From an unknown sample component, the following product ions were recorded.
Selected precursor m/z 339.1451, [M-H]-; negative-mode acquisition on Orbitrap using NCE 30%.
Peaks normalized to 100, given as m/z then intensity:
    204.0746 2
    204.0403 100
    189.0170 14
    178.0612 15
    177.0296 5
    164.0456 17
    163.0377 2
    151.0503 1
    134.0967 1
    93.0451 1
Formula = C18H20N4O3
Name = 2-{3,6-DIMETHYL-4-OXO-4H,5H-[1,2]OXAZOLO[5,4-D]PYRIMIDIN-5-YL}-N-(2,4,6-TRIMETHYLPHENYL)ACETAMIDE
Smiles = Cc1cc(C)c(NC(=O)Cn2c(C)nc3onc(C)c3c2=O)c(C)c1
